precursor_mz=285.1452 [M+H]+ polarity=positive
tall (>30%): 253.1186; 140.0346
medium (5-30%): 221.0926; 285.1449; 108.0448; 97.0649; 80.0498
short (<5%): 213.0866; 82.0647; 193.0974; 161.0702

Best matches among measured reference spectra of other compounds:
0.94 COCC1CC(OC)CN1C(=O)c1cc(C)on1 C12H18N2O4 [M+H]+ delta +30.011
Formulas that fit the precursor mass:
C12H26FO2PS (+1.4 ppm), C9H16F4N6 (+2.3 ppm), C13H20N2O5 (+2.5 ppm); 23 CHNOPSFCl formulas within 10 ppm
Anyone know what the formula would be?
C13H20N2O5
Report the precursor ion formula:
C13H21N2O5+
Fragmentation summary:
253.1186 C12H17N2O4+; 221.0926 C11H13N2O3+; 213.0866 C9H13N2O4+; 140.0346 C6H6NO3+; 108.0448 C6H6NO+; 97.0649 C6H9O+; 80.0498 C5H6N+
Suggested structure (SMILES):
COCc1cc(C(=O)N2CC(OC)CC2COC)no1
Instrument:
Bruker timsTOF Pro 2
Energy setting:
stepped 20/40/60 eV
Collision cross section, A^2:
163.8
